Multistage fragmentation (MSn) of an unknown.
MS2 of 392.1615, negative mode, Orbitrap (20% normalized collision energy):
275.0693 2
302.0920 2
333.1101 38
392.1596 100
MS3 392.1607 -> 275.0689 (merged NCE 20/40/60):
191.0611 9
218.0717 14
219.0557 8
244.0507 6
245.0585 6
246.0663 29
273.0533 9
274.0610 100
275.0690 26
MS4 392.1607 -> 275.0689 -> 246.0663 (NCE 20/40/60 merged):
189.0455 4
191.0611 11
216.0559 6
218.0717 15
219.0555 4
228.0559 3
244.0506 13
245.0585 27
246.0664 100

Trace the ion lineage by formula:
C22H22N3O4- -(C6H13O2)-> C16H9N3O2- -(CHO)-> C15H8N3O-
Q: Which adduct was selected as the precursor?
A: [M-H]-
Q: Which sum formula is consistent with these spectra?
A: C22H23N3O4
Q: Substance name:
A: Erlotinib
Q: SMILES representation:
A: C#Cc1cccc(Nc2ncnc3cc(OCCOC)c(OCCOC)cc23)c1
